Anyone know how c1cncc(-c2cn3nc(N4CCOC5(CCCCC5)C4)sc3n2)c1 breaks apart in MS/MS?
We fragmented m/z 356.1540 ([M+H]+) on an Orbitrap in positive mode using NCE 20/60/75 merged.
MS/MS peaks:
BEGIN PEAKS
[118.053,100],
[356.154,95] [C18H22N5OS+],
[105.045,42],
[176.028,35],
[230.050,28] [C10H8N5S+],
[203.039,15] [C9H7N4S+],
[149.017,8],
[145.064,7]
END PEAKS
